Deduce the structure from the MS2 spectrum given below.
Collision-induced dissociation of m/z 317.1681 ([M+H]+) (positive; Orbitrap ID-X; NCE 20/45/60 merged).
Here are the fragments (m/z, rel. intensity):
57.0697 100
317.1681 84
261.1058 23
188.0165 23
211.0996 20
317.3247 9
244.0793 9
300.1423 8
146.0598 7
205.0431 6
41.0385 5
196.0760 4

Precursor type [M+H]+; M(neutral) = 317.1681 - 1.0073 = 316.1608 Da.
5 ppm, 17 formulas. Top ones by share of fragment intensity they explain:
C10H20N8O4 +0.2 ppm, 85%
C18H24N2OS -0.4 ppm, 100%
C8H22F2N8OS +0.9 ppm, 100%
C10H26ClFN6S -1.3 ppm, 97%
Fragment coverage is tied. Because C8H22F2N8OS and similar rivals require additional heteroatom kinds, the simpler C18H24N2OS is chosen (-0.4 ppm; RDBE 8).
Subformula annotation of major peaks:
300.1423 C18H22NOS+, loss of ammonia (H3N)
261.1058 C14H17N2OS+, loss of butene (C4H8)
244.0793 C14H14NOS+, loss of C4H11N
205.0431 C10H9N2OS+, loss of C8H16
196.0760 C13H10NO+, loss of C5H15NS
188.0165 C10H6NOS+, loss of C8H19N
57.0697 C4H9+, loss of C14H16N2OS; butyl cation
41.0385 C3H5+, loss of C15H20N2OS
Which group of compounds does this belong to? Benzenoids > Benzene and substituted derivatives > Phenylpropanes
Our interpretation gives Tyrphostin AG 879 (C18H24N2OS): CC(C)(C)c1cc(C=C(C#N)C(N)=S)cc(C(C)(C)C)c1O
